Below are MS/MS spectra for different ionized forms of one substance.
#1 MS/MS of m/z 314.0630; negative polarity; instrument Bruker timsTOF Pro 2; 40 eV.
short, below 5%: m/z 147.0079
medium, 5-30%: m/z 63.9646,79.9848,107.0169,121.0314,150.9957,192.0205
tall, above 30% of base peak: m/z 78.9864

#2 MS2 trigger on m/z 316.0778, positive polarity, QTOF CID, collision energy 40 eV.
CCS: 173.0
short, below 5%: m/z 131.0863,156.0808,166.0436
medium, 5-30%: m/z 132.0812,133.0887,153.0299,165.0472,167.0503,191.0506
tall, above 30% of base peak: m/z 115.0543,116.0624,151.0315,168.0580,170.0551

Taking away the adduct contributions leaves 315.0703 from 314.0630 as [M-H]-, 315.0705 from 316.0778 as [M+H]+.
- Give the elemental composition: C14H18ClNO3S
- Interpreted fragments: from the [M+H]+ precursor, 168.0580 C9H11ClN+; 151.0315 C9H8Cl+; 132.0812 C9H10N+; 116.0624 C9H8+; 115.0543 C9H7+
- Structural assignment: c1c(Cl)cccc1C1CC1NC(=O)CS(=O)(=O)CCC
